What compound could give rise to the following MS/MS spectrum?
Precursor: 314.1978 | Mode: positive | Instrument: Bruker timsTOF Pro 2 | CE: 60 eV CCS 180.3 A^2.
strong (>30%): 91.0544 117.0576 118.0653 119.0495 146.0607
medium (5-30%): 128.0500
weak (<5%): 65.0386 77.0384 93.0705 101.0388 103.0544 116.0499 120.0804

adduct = [M+H]+
neutral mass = 313.1903
precursor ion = C17H24N5O+
fragments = 146.0607 C9H8NO+; 118.0653 C8H8N+; 91.0544 C7H7+
diagnostic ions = 91.0544 = benzyl/tropylium; 77.0384 = phenyl
formula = C17H23N5O
rdbe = 9
groups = tertiary amine; urea; benzene ring; pyrazole
smiles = CN(C)C(CNC(=O)N1Cc2ccccc2C1)c1cnn(C)c1
